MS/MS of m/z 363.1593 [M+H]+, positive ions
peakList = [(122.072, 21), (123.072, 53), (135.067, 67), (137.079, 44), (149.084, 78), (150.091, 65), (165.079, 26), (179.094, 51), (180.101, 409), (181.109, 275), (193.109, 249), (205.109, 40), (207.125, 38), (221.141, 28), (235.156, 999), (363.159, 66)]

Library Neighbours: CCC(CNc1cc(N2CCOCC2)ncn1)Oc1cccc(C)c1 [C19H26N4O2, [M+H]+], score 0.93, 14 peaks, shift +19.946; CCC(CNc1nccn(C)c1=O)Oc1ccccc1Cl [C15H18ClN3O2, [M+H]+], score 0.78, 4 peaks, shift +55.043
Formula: C18H23ClN4O2
Fragments: 235.156 C12H19N4O+; 207.125 C10H15N4O+; 205.109 C10H13N4O+; 193.109 C9H13N4O+; 181.109 C8H13N4O+; 179.094 C8H11N4O+; 150.091 C9H12NO+; 135.067 C6H7N4+
Smiles: CCC(CNc1cc(N2CCOCC2)ncn1)Oc1ccccc1Cl
Instrument: Bruker timsTOF Pro 2
Collision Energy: 40 eV
Ccs: 188.0
